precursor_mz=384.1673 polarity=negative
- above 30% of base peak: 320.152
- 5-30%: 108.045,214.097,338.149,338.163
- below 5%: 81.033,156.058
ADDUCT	[M+HCOO]-
FORMULA	C18H21N5O2
RDBE	11
NAME	4-{3-[(3-cyclopropyl-1,2,4-oxadiazol-5-yl)methyl]-3-hydroxypiperidin-1-yl}-6-methylpyridine-3-carbonitrile
SMILES	c1(C#N)cnc(C)cc1N1CCCC(O)(Cc2nc(C3CC3)no2)C1
INSTRUMENT	Bruker timsTOF Pro 2
COLLISION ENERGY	stepped 20/40/60 eV
CCS	193.7
